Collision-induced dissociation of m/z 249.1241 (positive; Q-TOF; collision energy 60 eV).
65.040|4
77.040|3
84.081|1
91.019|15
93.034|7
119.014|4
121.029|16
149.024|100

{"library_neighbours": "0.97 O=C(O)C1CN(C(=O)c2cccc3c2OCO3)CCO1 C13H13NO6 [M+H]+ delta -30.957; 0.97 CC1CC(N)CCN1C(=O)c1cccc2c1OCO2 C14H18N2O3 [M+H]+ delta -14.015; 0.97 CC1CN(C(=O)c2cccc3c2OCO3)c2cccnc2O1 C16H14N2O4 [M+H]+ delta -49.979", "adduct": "[M+H]+", "formula": "C13H16N2O3", "smiles": "NC1CCCN(C(=O)c2cccc3c2OCO3)C1"}
